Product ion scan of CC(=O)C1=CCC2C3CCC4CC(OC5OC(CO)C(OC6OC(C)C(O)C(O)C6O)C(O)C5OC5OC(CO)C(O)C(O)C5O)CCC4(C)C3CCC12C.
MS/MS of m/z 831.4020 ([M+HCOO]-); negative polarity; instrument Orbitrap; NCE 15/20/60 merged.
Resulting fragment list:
[
59.0134 [86] C2H3O2-
71.0134 [100] C3H3O2-
73.0291 [37] C3H5O2-
83.0134 [22] C4H3O2-
85.0291 [78] C4H5O2-
101.0240 [73] C4H5O3-
113.0240 [56] C5H5O3-
785.3950 [23] C39H61O16-
]
